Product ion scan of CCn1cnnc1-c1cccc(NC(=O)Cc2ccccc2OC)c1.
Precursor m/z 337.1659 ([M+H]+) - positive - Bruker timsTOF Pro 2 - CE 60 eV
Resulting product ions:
    Peak: 91.054 / 100
    Peak: 187.062 / 54
    Peak: 161.083 / 25
    Peak: 121.065 / 17
    Peak: 215.093 / 16
    Peak: 134.072 / 15
    Peak: 119.061 / 10
    Peak: 145.040 / 10
    Peak: 93.069 / 8
    Peak: 133.064 / 8
    Peak: 160.075 / 7
    Peak: 160.051 / 7
    Peak: 92.050 / 6
    Peak: 188.107 / 5
    Peak: 77.039 / 5
    Peak: 189.114 / 4
    Peak: 160.087 / 3
    Peak: 117.044 / 3
    Peak: 65.039 / 3
    Peak: 159.066 / 2
Ion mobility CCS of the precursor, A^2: 186.4
